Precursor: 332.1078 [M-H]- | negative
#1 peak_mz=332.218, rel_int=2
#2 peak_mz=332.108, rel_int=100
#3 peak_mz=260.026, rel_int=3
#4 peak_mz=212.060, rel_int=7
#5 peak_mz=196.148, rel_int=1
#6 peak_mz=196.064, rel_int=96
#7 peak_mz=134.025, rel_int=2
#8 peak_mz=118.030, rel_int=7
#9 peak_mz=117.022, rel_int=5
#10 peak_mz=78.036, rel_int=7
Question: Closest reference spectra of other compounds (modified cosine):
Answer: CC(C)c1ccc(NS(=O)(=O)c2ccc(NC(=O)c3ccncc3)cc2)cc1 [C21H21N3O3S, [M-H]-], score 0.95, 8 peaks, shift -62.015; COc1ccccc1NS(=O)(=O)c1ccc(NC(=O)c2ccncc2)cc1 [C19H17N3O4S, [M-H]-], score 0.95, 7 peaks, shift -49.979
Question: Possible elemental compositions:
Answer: C16H19N3O3S (+1.1 ppm), C17H12FN7 (+3.8 ppm), C9H13F6N7 (+4.2 ppm), C13H17F2N3O5 (+4.4 ppm), C18H20ClNO3 (+5.7 ppm); 65 CHNOPSFCl formulas within 10 ppm
Question: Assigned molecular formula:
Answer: C16H19N3O3S
Question: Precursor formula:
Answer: C16H18N3O3S-
Question: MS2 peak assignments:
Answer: 196.064 C12H8N2O-, 118.030 C7H4NO-, 117.022 C7H3NO-, 78.036 C5H4N-
Question: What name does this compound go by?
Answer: N-{4-[methyl(propan-2-yl)sulfamoyl]phenyl}pyridine-4-carboxamide
Question: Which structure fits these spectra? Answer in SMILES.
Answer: CC(C)N(C)S(=O)(=O)c1ccc(NC(=O)c2ccncc2)cc1
Question: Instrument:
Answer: Bruker timsTOF Pro 2
Question: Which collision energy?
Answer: stepped 20/40/60 eV
Question: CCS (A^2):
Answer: 181.6
